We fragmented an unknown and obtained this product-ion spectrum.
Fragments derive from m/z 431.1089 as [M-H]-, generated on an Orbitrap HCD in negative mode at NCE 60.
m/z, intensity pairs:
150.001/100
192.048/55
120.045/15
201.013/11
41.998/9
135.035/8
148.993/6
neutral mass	432.1177
precursor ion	C21H23N2O4S2-
fragments	192.048 C10H10NOS-, 150.001 C7H4NOS-, 148.993 C7H3NOS-, 120.045 C7H6NO-, 41.998 CNO-
diagnostic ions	41.998 = cyanate
formula	C21H24N2O4S2
rdbe	11
groups	ester; amide; aniline nitrogen; benzene ring; thiophene
smiles	s1c2c(c(C(=O)OCC)c1NC(=S)NC(=O)c1ccccc1)CC(C(C)C)OC2
